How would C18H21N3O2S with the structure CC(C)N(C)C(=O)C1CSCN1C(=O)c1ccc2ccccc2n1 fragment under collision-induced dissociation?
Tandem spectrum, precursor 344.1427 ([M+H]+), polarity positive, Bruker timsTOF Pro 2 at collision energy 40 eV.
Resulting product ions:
<x>128.050 156.045 185.072 210.079 243.059</x>
<int>100 18 10 3 7</int>
<label>"C9H6N+" "C10H6NO+" "C11H9N2O+" "C13H10N2O+" "C13H11N2OS+"</label>
